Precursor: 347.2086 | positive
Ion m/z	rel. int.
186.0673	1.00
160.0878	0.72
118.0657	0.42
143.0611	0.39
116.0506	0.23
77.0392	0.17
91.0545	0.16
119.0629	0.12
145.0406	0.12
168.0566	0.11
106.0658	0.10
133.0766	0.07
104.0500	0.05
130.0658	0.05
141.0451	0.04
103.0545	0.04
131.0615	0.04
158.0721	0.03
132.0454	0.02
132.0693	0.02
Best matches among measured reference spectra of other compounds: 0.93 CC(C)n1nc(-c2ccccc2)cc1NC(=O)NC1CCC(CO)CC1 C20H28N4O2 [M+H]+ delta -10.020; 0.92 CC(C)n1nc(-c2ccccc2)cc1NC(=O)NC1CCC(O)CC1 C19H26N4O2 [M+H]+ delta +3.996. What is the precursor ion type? [M+H]+. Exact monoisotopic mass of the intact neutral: 346.2005. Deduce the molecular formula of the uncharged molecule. C18H26N4O3. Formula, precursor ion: C18H27N4O3+. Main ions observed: 186.0673 C10H8N3O+; 168.0566 C10H6N3+; 160.0878 C9H10N3+; 143.0611 C9H7N2+; 77.0392 C6H5+. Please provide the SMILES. COCCC(CO)NC(=O)Nc1cc(-c2ccccc2)nn1C(C)C. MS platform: Bruker timsTOF Pro 2. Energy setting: 60 eV. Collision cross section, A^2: 190.0.
